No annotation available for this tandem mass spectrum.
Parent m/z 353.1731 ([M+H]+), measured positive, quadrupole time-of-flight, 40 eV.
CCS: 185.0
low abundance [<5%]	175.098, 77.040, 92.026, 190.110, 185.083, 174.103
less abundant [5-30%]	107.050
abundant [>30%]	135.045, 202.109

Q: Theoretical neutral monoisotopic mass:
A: 352.1648
Q: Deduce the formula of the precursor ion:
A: C18H21N6O2+
Q: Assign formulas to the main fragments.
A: 202.109 C10H12N5+; 175.098 C9H11N4+; 135.045 C8H7O2+; 107.050 C7H7O+; 77.040 C6H5+
Q: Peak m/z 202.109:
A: C10H12N5+
Q: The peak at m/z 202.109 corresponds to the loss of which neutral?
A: C8H9NO2
Q: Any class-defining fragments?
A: 135.045 = methylenedioxybenzyl or methoxybenzoyl; 77.040 = phenyl
Q: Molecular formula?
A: C18H20N6O2
Q: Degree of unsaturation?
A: 12
Q: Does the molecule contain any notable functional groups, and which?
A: amide, methoxy, benzene ring, pyrazole
Q: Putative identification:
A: 3-ethyl-5-[5-(4-methoxybenzoyl)-2H,4H,5H,6H,7H-pyrazolo[4,3-c]pyridin-7-yl]-4H-1,2,4-triazole
Q: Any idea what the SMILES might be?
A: CCc1nc(C2CN(C(=O)c3ccc(OC)cc3)Cc3cn[nH]c32)n[nH]1
